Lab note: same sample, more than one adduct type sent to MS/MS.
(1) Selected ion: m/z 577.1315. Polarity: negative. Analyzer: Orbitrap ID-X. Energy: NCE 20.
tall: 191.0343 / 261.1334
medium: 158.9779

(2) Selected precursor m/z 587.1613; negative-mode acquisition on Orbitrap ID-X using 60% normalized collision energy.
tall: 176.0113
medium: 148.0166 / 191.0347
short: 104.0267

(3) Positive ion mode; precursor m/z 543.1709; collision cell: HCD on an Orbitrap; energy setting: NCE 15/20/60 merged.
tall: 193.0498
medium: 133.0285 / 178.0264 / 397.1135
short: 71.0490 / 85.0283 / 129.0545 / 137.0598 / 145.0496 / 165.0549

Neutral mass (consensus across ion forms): 542.1621 from 577.1315 as [M+Cl]-, 542.1631 from 587.1613 as [M+HCOO]-, 542.1636 from 543.1709 as [M+H]+
Empirical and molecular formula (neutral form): C24H30O14
Propose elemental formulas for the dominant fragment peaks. from the [M+HCOO]- precursor, 191.0347 C10H7O4-, 176.0113 C9H4O4-, 148.0166 C8H4O3-
What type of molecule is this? Phenylpropanoids and polyketides > Coumarins and derivatives > Coumarin glycosides
Annotated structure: c1(OC2OC(COC3OC(C)C(O)C(O)C3O)C(O)C(OC(C)=O)C2O)cc2oc(=O)ccc2cc1OC
